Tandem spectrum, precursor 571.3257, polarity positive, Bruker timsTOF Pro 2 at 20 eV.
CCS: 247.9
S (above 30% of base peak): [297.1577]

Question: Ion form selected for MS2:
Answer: [2M+Na]+
Question: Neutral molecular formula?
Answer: C16H22N2O2
